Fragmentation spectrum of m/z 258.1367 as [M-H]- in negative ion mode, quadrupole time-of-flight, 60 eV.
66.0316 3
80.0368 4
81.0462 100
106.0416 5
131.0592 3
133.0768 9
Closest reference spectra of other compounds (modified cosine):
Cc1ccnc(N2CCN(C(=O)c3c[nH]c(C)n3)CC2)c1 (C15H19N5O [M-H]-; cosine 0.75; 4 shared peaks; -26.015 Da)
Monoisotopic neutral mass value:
259.1433
Molecular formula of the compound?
C13H17N5O
IHD?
8
Identify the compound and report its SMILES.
Cc1nc(C(=O)NCC2CCn3ccnc3C2)c[nH]1
